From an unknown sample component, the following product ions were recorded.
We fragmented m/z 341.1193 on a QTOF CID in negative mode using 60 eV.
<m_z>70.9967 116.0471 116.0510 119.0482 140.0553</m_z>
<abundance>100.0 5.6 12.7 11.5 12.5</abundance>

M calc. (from [M-H]-): 341.1193 + 1.0073 = 342.1266 Da
Formula: C16H18N6OS, +0.9 ppm, RDBE 11 (one of 74 candidates at 10 ppm).
Fragment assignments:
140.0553 C7H10NS-, loss of C9H7N5O
116.0510 C8H6N-, loss of C8H11N5OS
Fragment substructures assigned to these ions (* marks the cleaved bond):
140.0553 *c1sc(CCC)nc1C
Compound: 4-methyl-2-propyl-N-{[4-(1H-1,2,3,4-tetrazol-5-yl)phenyl]methyl}-1,3-thiazole-5-carboxamide. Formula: C16H18N6OS. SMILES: CCCc1nc(C)c(C(=O)NCc2ccc(-c3nnn[nH]3)cc2)s1.
